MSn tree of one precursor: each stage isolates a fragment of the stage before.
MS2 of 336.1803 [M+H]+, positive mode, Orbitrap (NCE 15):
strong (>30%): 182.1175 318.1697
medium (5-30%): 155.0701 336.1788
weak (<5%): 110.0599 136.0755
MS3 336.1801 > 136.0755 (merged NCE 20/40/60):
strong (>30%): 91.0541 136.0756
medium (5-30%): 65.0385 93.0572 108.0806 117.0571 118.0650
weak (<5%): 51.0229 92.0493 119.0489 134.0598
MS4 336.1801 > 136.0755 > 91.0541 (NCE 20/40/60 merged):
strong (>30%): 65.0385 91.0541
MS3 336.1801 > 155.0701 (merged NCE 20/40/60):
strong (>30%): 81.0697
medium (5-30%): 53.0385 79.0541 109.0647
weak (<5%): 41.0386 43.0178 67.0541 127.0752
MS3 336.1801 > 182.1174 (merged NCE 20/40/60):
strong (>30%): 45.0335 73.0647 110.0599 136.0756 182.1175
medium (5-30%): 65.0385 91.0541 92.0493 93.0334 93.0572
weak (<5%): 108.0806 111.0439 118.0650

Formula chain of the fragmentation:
C18H26NO5+ -(C10H16O4)-> C8H10NO+ -(CH3NO)-> C7H7+
C18H26NO5+ -(C10H15NO2)-> C8H11O3+
C18H26NO5+ -(C8H10O3)-> C10H16NO2+
FORMULA	C18H25NO5
SMILES	CCOCCOc1cccc(NC(=O)C2CCCCC2C(=O)O)c1
